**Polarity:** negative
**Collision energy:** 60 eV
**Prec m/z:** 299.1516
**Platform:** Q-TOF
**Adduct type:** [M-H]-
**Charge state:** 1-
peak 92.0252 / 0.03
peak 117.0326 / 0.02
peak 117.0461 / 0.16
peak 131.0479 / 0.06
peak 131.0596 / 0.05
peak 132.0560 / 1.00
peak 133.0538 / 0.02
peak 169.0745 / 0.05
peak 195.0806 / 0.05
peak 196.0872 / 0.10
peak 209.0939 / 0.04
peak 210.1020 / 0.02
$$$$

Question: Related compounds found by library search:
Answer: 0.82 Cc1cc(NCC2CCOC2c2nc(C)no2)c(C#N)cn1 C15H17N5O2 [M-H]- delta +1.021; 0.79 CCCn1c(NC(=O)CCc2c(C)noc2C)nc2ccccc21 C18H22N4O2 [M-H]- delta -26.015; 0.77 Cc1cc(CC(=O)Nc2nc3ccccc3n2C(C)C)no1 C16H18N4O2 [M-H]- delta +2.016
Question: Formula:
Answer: C16H20N4O2
Question: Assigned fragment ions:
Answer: 196.0872 C12H10N3-, 132.0560 C7H6N3-, 131.0596 C8H7N2-, 117.0461 C7H5N2-
Question: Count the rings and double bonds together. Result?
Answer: 9
Question: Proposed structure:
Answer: C1N(c2cc(C)ncc2C#N)CC2COCCC12C(=O)NC
